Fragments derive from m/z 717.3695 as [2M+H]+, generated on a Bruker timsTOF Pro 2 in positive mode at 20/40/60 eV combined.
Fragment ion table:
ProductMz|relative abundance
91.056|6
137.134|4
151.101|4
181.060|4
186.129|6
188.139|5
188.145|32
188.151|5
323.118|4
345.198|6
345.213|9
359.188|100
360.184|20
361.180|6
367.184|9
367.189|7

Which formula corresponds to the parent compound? C19H26N4OS. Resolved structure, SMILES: CC1CC(N(C)C(=O)c2csc(CN)n2)CCN1Cc1ccccc1.
